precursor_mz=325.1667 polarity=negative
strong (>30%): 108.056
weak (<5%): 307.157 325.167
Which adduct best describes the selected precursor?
[M-H]-
Which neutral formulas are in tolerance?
C18H22N4O2 (-0.9 ppm), C15H28F2O3S (+3.8 ppm), C16H27N2O3P (-6.0 ppm); 31 CHNOPSFCl formulas within 10 ppm
What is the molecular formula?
C18H22N4O2
Which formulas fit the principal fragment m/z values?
108.056 C5H6N3-
In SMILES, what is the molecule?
Cc1ccccc1C1(C(=O)NCC2CCC(c3ncn[nH]3)O2)CC1
Known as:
1-(2-methylphenyl)-N-{[(2R,5S)-5-(1H-1,2,4-triazol-5-yl)oxolan-2-yl]methyl}cyclopropane-1-carboxamide
Which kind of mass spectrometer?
Bruker timsTOF Pro 2
Collision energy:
40 eV
CCS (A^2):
177.2
